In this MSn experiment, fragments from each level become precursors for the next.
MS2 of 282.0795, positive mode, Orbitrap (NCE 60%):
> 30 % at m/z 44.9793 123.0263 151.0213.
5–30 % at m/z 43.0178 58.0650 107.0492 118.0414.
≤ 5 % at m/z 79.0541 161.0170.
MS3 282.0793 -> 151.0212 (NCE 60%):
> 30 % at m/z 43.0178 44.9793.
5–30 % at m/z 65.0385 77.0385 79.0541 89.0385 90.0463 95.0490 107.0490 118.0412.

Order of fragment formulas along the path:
C13H16NO4S+ -(C5H9NO3)-> C8H7OS+
ADDUCT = [M+H]+
FORMULA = C13H15NO4S
SMILES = CC(C)(NC(=O)C1CSc2ccccc2O1)C(=O)O
